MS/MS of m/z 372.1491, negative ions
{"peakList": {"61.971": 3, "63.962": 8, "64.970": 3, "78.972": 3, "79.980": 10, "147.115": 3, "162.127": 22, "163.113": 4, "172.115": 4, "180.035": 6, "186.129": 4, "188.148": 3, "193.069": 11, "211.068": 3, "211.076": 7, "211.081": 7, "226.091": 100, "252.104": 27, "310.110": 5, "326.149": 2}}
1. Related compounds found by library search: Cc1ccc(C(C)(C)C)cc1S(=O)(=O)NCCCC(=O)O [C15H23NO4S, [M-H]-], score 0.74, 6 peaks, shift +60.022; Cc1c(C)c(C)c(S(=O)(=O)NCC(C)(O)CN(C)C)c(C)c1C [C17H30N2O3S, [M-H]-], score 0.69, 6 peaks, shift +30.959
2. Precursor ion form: [M+HCOO]-
3. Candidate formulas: C16H25NO4S (+1.4 ppm), C12H24F2N3O3P (-4.4 ppm), C13H23F2NO6 (+4.7 ppm), C12H21N7O2S (+9.6 ppm); 35 CHNOPSFCl formulas within 10 ppm
4. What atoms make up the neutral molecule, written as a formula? C16H25NO4S
5. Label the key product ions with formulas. 226.091 C11H16NO2S-, 211.081 C11H15O2S-, 193.069 C11H13OS-, 180.035 C5H10NO4S-, 79.980 H2NO2S-, 63.962 O2S-, 61.971 NOS-
6. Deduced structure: C1(NS(=O)(=O)c2cc(C(C)(C)C)ccc2C)CC(O)C(O)C1
7. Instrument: Bruker timsTOF Pro 2
8. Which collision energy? 60 eV
9. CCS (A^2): 186.4
